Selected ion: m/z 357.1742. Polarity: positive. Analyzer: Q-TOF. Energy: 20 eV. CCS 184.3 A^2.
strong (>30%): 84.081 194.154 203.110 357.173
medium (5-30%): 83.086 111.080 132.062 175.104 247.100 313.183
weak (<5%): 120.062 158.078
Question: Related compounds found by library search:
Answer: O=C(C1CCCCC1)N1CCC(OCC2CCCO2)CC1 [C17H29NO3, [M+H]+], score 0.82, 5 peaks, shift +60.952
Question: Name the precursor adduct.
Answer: [M+H]+
Question: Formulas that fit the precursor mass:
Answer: C16H22F2N4O3 (+2.6 ppm), C13H29ClN4O3S (+5.7 ppm), C16H25ClF4N2 (+7.5 ppm); 57 CHNOPSFCl formulas within 10 ppm
Question: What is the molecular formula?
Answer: C16H22F2N4O3
Question: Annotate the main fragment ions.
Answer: 203.110 C8H13F2N4+, 194.154 C12H20NO+, 84.081 C5H10N+
Question: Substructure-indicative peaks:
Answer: 84.081 = tetrahydropyridinium (piperidine type)
Question: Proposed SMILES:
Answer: CC1(C)CC(C(=O)N2CCC(n3nnc(C(=O)O)c3C(F)F)CC2)C1
